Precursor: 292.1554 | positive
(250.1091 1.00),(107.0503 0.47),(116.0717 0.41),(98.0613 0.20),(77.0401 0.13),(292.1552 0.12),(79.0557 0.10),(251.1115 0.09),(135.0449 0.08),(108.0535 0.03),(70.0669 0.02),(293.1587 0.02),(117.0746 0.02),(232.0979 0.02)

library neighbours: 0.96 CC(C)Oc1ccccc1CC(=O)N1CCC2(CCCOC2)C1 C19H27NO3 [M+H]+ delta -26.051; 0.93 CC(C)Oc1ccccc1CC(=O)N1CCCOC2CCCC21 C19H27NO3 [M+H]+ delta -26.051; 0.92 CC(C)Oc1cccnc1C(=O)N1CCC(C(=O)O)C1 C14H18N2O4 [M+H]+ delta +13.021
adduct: [M+H]+
formula: C16H21NO4
smiles: CC(C)Oc1ccccc1CC(=O)N1CCC(C(=O)O)C1
name: 1-{2-[2-(propan-2-yloxy)phenyl]acetyl}pyrrolidine-3-carboxylic acid
instrument: Bruker timsTOF Pro 2
collision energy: stepped 20/40/60 eV
ccs: 168.4
